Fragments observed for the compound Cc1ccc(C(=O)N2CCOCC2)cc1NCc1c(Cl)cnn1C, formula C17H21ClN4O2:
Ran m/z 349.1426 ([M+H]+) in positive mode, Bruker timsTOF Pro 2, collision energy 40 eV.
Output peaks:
strong (>30%): 129.022 [C5H6ClN2+] 262.075 [C13H13ClN3O+]
medium (5-30%): 198.103 [C12H12N3+] 133.053 234.080 [C12H13ClN3+] 105.058 [C7H7N+] 117.022 [C4H6ClN2+]
weak (<5%): 233.129 [C13H17N2O2+] 184.087 [C11H10N3+] 118.065 [C8H8N+]
Collision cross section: 178.4
